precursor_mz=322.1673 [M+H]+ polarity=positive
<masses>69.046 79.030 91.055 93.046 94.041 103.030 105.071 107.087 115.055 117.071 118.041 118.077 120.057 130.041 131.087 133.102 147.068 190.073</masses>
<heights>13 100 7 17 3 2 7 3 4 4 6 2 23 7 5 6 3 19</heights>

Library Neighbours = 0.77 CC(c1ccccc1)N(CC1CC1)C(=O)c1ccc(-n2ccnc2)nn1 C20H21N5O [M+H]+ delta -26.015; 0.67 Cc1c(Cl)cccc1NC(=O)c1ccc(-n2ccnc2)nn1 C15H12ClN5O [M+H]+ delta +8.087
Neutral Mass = 321.1590
Formula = C18H19N5O
Fragments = 190.073 C8H8N5O+, 120.057 C6H6N3+, 79.030 C4H3N2+
Smiles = c1(C(=O)NC(C)c2cc(C)ccc2C)ccc(-n2ccnc2)nn1
Name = N-[1-(2,5-dimethylphenyl)ethyl]-6-(1H-imidazol-1-yl)pyridazine-3-carboxamide
Instrument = Bruker timsTOF Pro 2
Collision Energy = 60 eV
Ccs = 195.2
